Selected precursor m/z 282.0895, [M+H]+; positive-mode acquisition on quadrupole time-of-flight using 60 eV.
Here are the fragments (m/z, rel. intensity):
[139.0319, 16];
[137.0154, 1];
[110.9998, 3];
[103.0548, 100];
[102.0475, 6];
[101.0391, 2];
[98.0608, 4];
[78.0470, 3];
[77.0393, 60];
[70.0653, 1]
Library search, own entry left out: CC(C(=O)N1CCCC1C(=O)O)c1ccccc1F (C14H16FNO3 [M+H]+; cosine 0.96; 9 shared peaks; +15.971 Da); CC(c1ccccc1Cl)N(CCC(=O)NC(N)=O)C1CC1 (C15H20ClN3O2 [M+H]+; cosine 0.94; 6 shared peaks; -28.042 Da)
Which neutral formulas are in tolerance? C7H16ClN7OS (-1.2 ppm), C14H16ClNO3 (+1.3 ppm), C9H17Cl2N5O (+4.3 ppm), C8H11N9OS (+5.3 ppm), C15H11N3O3 (+7.8 ppm); 31 CHNOPSFCl formulas within 10 ppm
Which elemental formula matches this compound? C14H16ClNO3
Main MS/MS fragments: 139.0319 C8H8Cl+; 103.0548 C8H7+; 77.0393 C6H5+
Which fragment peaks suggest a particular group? 77.0393 = phenyl
Connectivity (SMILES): CC(NC(=O)C1(C(=O)O)CCC1)c1cccc(Cl)c1
